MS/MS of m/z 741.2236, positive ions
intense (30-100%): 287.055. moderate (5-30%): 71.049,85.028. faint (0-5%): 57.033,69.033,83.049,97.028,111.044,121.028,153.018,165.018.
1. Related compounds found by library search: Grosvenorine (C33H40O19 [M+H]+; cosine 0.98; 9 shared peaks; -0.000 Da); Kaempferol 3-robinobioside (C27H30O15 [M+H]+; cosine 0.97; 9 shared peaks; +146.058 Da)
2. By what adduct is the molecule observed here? [M+H]+
3. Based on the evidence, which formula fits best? C33H40O19
4. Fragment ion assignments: 287.055 C15H11O6+, 85.028 C4H5O2+, 71.049 C4H7O+
5. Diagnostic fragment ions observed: 153.018 = flavonoid A-ring RDA ion (1,3A+)
6. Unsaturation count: 14
7. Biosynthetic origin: Shikimates and Phenylpropanoids > Flavonoids
8. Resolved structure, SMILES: CC1OC(OCC2OC(Oc3c(-c4ccc(O)cc4)oc4cc(O)cc(O)c4c3=O)C(OC3OC(C)C(O)C(O)C3O)C(O)C2O)C(O)C(O)C1O
9. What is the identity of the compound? Clitorin
10. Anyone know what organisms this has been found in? Lysimachia nummularia, Lysimachia fortunei, Lysimachia christinae, Ginkgo biloba and others
11. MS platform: Orbitrap ID-X
12. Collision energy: NCE 60
